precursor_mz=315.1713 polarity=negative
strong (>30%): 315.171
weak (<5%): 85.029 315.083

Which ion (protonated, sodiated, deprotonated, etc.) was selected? [M-H]-
Formula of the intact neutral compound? C18H24N2O3
Substructure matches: amide; phenol; benzene ring; piperidine
Proposed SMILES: CCc1ccc(O)c(C(=O)N2CCC(NC(=O)C3CC3)CC2)c1
Identify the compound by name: N-[1-(5-ethyl-2-hydroxybenzoyl)piperidin-4-yl]cyclopropanecarboxamide
Instrument: Orbitrap ID-X
CE: NCE 20%
